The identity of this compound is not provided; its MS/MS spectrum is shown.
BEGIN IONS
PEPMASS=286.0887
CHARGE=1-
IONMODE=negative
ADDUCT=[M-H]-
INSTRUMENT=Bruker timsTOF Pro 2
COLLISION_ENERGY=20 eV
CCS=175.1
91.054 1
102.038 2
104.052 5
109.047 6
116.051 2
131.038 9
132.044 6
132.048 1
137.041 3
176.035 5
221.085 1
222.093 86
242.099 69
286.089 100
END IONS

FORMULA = C16H14FNO3
SMILES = Cc1ccc(F)c(C(=O)NCc2cccc(C(=O)O)c2)c1
